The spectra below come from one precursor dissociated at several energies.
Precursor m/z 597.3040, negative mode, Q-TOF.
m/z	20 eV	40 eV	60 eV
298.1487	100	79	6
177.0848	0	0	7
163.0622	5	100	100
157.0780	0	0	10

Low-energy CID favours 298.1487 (C13H18F2N5O-), whereas high-energy CID favours 163.0622 (C7H7N4O-).
Adduct: [2M-H]-
Fragments: 298.1487 C13H18F2N5O-, 163.0622 C7H7N4O-, 157.0780 C7H10FN2O-
Formula: C13H19F2N5O
Smiles: CC1CN(C(=O)NCc2nc(C3CC3)n[nH]2)CCC1(F)F
Name: N-[(3-cyclopropyl-1H-1,2,4-triazol-5-yl)methyl]-4,4-difluoro-3-methylpiperidine-1-carboxamide
